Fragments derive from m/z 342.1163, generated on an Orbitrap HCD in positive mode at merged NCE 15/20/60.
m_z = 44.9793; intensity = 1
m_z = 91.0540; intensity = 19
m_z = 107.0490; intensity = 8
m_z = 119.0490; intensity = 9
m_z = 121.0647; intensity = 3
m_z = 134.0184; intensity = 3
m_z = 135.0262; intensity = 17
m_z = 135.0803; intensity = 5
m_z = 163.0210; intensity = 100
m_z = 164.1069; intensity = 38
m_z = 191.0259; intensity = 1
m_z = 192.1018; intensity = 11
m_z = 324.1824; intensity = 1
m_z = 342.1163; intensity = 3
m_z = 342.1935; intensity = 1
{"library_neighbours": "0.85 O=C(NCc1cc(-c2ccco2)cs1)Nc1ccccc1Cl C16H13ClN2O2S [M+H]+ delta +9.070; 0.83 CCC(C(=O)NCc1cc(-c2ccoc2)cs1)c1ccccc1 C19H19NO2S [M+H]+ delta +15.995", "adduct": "[M+H]+", "neutral_mass": "341.1086", "formula": "C19H19NO3S", "precursor_ion": "C19H20NO3S+", "smiles": "CCOc1ccc(CC(=O)NCc2cc(-c3ccco3)cs2)cc1"}
